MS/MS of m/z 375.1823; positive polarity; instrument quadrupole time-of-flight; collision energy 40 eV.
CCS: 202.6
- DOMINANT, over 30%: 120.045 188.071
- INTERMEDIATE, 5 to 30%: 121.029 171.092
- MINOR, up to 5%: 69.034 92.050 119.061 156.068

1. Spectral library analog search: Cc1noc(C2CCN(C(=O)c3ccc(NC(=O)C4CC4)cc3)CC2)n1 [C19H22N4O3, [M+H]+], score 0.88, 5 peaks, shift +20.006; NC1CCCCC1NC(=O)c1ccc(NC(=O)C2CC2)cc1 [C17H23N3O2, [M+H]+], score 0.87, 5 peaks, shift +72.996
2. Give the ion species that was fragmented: [M+H]+
3. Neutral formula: C22H22N4O2
4. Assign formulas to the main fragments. 188.071 C11H10NO2+; 171.092 C11H11N2+; 120.045 C7H6NO+
5. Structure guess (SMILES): O=C(Nc1ccc(C(=O)N2CCCC2c2nc3ccccc3[nH]2)cc1)C1CC1
